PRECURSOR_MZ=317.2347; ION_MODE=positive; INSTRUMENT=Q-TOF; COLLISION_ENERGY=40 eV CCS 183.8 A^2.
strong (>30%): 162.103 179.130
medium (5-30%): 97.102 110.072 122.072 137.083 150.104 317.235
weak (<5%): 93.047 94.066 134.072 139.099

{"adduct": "[M+H]+", "formula": "C18H28N4O", "fragments": "179.130 C9H15N4+; 162.103 C9H12N3+; 150.104 C8H12N3+; 122.072 C6H8N3+; 97.102 C7H13+", "smiles": "CC1(CC(=O)NCc2nnc(C3CC3)n2C2CC2)CCCCC1"}
